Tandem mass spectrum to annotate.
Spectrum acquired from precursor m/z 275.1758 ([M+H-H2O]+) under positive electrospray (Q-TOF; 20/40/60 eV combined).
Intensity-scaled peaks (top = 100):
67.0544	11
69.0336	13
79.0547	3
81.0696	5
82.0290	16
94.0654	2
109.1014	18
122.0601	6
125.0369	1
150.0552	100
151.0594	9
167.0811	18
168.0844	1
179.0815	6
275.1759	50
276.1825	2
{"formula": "C16H24N2O3", "smiles": "C(O)(CNC(=O)c1c(C)noc1C1CC1)C1CCCCC1", "name": "N-(2-cyclohexyl-2-hydroxyethyl)-5-cyclopropyl-3-methyl-1,2-oxazole-4-carboxamide"}
